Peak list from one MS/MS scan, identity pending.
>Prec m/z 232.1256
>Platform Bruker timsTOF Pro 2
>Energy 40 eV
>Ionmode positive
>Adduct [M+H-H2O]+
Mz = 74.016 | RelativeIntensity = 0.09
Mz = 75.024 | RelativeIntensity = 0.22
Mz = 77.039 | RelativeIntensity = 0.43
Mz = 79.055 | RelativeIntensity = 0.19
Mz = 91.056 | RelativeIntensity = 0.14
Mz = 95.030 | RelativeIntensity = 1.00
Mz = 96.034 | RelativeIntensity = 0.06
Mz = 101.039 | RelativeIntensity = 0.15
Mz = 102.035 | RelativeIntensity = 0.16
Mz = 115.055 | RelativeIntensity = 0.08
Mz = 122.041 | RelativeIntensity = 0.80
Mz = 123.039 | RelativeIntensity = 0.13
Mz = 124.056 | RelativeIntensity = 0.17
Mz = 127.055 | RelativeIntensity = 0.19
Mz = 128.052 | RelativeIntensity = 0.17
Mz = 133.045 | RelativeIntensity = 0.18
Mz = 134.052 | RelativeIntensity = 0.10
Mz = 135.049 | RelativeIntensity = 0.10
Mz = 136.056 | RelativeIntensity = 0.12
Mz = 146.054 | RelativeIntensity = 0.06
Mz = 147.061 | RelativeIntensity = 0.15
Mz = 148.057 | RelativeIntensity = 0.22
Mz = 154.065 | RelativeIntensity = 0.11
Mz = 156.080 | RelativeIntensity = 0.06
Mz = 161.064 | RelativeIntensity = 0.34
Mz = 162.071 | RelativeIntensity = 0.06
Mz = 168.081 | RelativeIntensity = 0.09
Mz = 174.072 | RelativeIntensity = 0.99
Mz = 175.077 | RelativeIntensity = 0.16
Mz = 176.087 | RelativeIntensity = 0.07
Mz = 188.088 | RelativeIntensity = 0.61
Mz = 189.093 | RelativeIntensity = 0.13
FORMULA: C13H16FN3O
SMILES: CCC(C)(O)Cc1cn(-c2ccccc2F)nn1
NAME: 1-[1-(2-fluorophenyl)-1H-1,2,3-triazol-4-yl]-2-methylbutan-2-ol
